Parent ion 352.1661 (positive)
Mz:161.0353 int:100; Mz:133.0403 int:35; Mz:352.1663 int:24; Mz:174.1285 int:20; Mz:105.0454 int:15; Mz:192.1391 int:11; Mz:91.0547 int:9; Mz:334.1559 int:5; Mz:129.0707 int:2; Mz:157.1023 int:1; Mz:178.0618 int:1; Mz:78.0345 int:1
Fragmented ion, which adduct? [M+H]+. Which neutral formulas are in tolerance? C12H23ClFN7O2 (+0.7 ppm), C20H21N3O3 (+1.5 ppm), C12H22F5N3O3 (+2.0 ppm), C14H22N7O2P (+4.5 ppm), C11H26N7O2PS (-5.1 ppm); 53 CHNOPSFCl formulas within 10 ppm. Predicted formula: C20H21N3O3. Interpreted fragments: 192.1391 C12H18NO+; 174.1285 C12H16N+; 161.0353 C8H5N2O2+; 133.0403 C7H5N2O+; 105.0454 C6H5N2+. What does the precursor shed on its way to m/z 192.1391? C8H4N2O2. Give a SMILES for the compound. O=C(c1ccc2[nH]c(=O)[nH]c2c1)N1CCCC1(CO)Cc1ccccc1. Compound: 5-[2-benzyl-2-(hydroxymethyl)pyrrolidine-1-carbonyl]-2,3-dihydro-1H-1,3-benzodiazol-2-one. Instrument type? Bruker timsTOF Pro 2. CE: 20/40/60 eV combined. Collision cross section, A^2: 185.1.
